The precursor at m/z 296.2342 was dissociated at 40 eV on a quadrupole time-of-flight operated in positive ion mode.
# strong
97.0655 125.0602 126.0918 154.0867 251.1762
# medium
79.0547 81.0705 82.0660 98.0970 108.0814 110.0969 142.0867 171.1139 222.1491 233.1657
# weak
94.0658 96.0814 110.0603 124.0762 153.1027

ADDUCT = [M+H]+
FORMULA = C16H29N3O2
FRAGMENTS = 251.1762 C14H23N2O2+, 233.1657 C14H21N2O+, 154.0867 C8H12NO2+, 126.0918 C7H12NO+, 125.0602 C7H9O2+, 97.0655 C6H9O+, 82.0660 C5H8N+, 81.0705 C6H9+
NEUTRAL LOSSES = C2H7N (dimethylamine or ethylamine) to 251.1762
SMILES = CN(C)C1(CNC(=O)C23CNCC2CCOC3)CCCC1
